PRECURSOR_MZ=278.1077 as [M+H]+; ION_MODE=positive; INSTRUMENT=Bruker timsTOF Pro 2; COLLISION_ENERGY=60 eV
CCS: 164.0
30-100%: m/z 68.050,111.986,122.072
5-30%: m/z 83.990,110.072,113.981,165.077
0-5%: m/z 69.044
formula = C12H15N5OS
smiles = Cn1c(CNC(=O)c2cscn2)nnc1C1CCC1
